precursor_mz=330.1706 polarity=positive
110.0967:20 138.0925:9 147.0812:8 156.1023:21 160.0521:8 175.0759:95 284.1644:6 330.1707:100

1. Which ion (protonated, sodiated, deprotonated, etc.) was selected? [M+H]+
2. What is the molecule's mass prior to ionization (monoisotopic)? 329.1627
3. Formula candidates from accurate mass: C13H29Cl2N3O2 (-1.1 ppm), C19H23NO4 (+1.9 ppm), C10H22F3N7S (+7.2 ppm), C16H27NO4S (-8.4 ppm), C13H28ClNO6 (+8.5 ppm); 35 CHNOPSFCl formulas within 10 ppm
4. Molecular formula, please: C19H23NO4
5. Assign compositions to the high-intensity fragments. 175.0759 C11H11O2+, 160.0521 C10H8O2+, 156.1023 C8H14NO2+, 138.0925 C8H12NO+, 110.0967 C7H12N+
6. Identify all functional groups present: carboxylic acid, amide, methoxy, benzene ring, pyrrolidine
7. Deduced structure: COc1ccc(C2CC2C(=O)N2CCC3(C(=O)O)CCCC23)cc1
8. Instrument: Bruker timsTOF Pro 2
9. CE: 20 eV
10. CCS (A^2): 179.1
